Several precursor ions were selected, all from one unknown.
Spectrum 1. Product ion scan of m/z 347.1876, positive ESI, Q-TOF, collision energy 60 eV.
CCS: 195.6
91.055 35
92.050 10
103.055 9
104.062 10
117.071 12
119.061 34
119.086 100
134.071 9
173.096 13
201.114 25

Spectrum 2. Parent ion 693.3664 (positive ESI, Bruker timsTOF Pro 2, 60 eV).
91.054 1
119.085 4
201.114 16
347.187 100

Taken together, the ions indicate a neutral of 346.1803 from 347.1876 as [M+H]+; 346.1796 from 693.3664 as [2M+H]+.
{"formula": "C21H22N4O", "fragments": "from the [2M+H]+ precursor, 347.187 C21H23N4O+; 201.114 C11H13N4+; 119.085 C9H11+", "smiles": "Cc1ccc(C)c(CC(=O)Nc2cccc(-c3nc(C4CC4)n[nH]3)c2)c1"}
